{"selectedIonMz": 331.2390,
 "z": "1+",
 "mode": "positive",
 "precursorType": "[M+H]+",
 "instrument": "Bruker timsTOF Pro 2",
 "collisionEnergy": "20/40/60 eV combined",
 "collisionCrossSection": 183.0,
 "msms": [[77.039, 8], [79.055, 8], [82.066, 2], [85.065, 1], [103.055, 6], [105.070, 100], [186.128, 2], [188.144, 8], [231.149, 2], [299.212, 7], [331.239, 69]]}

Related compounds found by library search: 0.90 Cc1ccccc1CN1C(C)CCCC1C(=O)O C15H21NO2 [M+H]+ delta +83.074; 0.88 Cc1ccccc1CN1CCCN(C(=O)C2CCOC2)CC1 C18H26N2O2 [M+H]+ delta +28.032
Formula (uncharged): C20H30N2O2
Peak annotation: 299.212 C19H27N2O+; 188.144 C13H18N+; 105.070 C8H9+; 79.055 C6H7+; 77.039 C6H5+
Structure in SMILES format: COC1(CC(=O)NC2CCN(Cc3ccccc3C)CC2)CCC1
